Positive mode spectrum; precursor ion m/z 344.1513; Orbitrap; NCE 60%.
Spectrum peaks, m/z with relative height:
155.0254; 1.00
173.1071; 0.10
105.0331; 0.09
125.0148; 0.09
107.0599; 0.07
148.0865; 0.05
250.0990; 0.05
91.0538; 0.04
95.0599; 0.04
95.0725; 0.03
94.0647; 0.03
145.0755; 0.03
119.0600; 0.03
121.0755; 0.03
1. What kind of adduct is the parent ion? [M+H]+
2. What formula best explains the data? C19H22ClN3O
3. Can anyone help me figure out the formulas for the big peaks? 173.1071 C11H13N2+; 155.0254 C8H8ClO+; 125.0148 C7H6Cl+; 107.0599 C6H7N2+; 105.0331 C7H5O+
4. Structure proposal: COc1cccc(CN2CCC3CN(c4ccccn4)CC32)c1Cl
